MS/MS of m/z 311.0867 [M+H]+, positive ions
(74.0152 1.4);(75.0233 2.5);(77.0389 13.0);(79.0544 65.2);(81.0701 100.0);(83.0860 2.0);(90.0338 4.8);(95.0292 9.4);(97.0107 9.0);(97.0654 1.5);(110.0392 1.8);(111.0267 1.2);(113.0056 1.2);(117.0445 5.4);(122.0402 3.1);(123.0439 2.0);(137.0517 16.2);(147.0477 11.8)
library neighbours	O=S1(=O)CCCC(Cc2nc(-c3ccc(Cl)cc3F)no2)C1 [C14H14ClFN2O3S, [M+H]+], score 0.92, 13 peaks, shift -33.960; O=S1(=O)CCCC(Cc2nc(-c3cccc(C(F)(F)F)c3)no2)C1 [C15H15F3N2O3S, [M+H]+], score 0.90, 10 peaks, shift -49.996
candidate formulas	C22H11FO (+0.1 ppm), C14H15FN2O3S (+2.2 ppm), C14H10N6O3 (-6.5 ppm), C22H14S (-7.1 ppm), C8H16Cl2N8O (-9.6 ppm); 65 CHNOPSFCl formulas within 10 ppm
formula	C14H15FN2O3S
fragments	147.0477 C6H11O2S+; 137.0517 C7H6FN2+; 81.0701 C6H9+; 79.0544 C6H7+; 77.0389 C6H5+
smiles	S1(=O)(=O)CCCC(Cc2nc(-c3ccccc3F)no2)C1
name	3-{[3-(2-fluorophenyl)-1,2,4-oxadiazol-5-yl]methyl}-1lambda6-thiane-1,1-dione
instrument	Bruker timsTOF Pro 2
collision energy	60 eV
ccs	163.3
